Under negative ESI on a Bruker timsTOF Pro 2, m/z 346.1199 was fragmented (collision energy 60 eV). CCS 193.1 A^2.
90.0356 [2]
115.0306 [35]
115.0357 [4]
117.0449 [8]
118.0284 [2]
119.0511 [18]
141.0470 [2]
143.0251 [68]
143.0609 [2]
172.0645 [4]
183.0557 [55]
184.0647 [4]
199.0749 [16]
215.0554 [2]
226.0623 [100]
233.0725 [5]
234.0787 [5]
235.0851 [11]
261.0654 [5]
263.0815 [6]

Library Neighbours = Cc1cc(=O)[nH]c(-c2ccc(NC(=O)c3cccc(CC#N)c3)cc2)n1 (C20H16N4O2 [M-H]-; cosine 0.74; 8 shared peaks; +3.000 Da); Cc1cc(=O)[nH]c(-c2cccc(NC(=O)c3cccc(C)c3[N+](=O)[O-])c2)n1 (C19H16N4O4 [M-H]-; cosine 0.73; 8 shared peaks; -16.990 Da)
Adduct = [M-H]-
Neutral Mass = 347.1270
Formula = C20H17N3O3
Smiles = Cc1cc(=O)[nH]c(-c2cccc(NC(=O)c3ccc4c(c3)COC4)c2)n1
